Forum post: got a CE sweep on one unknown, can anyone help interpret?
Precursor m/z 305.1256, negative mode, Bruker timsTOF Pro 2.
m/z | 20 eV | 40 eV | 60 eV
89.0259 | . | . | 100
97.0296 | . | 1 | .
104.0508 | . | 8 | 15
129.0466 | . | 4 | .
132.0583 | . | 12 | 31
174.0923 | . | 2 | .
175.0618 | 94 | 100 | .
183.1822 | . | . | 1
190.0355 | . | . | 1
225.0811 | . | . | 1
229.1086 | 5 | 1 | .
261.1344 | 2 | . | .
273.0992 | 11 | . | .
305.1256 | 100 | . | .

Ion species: [M-H]-
Main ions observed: 273.0992 C13H13N4O3-; 175.0618 C8H7N4O-; 132.0583 C7H6N3-
Which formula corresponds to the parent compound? C14H18N4O4
Best-matching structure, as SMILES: COCC(C)(CC(=O)O)NC(=O)c1ccc2c(c1)nnn2C
